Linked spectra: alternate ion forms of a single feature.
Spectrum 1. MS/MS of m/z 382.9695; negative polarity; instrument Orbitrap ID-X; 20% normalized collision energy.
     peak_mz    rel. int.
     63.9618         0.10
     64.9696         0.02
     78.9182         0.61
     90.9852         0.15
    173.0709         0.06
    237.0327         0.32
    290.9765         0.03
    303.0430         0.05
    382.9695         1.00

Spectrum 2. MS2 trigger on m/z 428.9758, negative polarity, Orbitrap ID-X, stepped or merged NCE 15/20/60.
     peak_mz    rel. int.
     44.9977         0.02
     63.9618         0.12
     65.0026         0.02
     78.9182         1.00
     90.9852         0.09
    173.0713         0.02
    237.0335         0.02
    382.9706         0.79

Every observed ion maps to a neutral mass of 383.9768 from 382.9695 as [M-H]-, 383.9776 from 428.9758 as [M+HCOO]-.
- Top-ranked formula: C14H13BrN2O4S
- Determine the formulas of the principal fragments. from the [M-H]- precursor, 237.0327 C10H9N2O3S-; 173.0709 C10H9N2O-; 90.9852 C2H3O2S-; 78.9182 Br-; 63.9618 O2S-
- Give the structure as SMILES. O=C(Nc1cccc(N2CCCS2(=O)=O)c1)c1ccc(Br)o1
